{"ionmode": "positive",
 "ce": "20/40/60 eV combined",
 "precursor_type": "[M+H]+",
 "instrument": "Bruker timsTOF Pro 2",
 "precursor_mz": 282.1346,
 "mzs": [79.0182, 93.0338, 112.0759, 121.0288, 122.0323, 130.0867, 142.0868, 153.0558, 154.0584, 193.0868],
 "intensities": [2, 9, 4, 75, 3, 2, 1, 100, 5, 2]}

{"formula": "C14H19NO5", "smiles": "COC(=O)c1cc(CN(C)C(=O)C2(CO)CC2)oc1C", "name": "methyl 5-({1-[1-(hydroxymethyl)cyclopropyl]-N-methylformamido}methyl)-2-methylfuran-3-carboxylate"}
